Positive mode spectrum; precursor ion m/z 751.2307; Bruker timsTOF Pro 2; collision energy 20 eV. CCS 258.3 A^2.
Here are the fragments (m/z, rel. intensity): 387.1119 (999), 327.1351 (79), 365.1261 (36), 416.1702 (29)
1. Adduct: [2M+Na]+
2. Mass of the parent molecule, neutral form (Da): 364.1205
3. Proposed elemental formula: C16H20N4O4S
